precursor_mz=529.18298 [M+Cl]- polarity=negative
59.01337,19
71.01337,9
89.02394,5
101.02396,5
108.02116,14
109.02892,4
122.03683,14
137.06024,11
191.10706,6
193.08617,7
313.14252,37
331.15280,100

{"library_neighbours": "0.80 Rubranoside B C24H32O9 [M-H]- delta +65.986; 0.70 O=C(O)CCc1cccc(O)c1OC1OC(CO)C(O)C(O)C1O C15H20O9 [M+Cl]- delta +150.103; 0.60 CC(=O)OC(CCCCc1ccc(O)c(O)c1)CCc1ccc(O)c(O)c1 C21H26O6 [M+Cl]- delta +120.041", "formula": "C25H34O10", "np_class": "Shikimates and Phenylpropanoids > Diarylheptanoids", "name": "Rubranoside A", "smiles": "OCC1OC(OC(CCCCc2ccc(O)c(O)c2)CCc2ccc(O)c(O)c2)C(O)C(O)C1O", "main_family": "Betulaceae", "instrument": "Orbitrap ID-X", "collision_energy": "60% (normalized)"}
